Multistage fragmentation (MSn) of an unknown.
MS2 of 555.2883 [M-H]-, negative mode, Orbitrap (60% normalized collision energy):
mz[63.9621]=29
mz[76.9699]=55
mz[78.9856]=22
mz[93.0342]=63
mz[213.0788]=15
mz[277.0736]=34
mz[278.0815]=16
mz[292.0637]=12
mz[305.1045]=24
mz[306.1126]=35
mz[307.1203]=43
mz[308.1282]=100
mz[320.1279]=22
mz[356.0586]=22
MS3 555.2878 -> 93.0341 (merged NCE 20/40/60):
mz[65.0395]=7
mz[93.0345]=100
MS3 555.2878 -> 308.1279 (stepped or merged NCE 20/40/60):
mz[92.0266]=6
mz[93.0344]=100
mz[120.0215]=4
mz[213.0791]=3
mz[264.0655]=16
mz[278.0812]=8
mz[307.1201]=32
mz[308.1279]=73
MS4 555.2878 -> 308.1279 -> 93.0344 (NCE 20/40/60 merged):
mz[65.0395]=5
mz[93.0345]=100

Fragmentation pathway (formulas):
C31H43N2O5S- -(C25H38N2O4S)-> C6H5O-
C31H43N2O5S- -(C12H25NO2S)-> C19H18NO3- -(C13H13NO2)-> C6H5O-
1. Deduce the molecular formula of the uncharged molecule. C31H44N2O5S
2. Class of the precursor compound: Organic oxygen compounds > Organooxygen compounds > Carbonyl compounds
3. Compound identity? Dronedarone
4. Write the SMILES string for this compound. c12ccc(NS(C)(=O)=O)cc1c(C(=O)c1ccc(OCCCN(CCCC)CCCC)cc1)c(CCCC)o2
